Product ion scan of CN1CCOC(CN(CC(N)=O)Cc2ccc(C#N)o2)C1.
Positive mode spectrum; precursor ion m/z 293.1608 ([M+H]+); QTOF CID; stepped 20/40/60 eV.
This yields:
BIG PEAKS: [78.0343 [C5H4N+] / 106.0287 [C6H4NO+] / 114.0920 [C6H12NO+] / 149.0713 [C8H9N2O+] / 293.1611 [C14H21N4O3+]]
MID-SIZE PEAKS: [82.0666 [C5H8N+] / 100.0739 / 129.1016 [C6H13N2O+] / 266.1519 [C13H20N3O3+]]
SMALL PEAKS: [79.0172 [C5H3O+] / 142.1004]
Ion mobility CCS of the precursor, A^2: 161.9
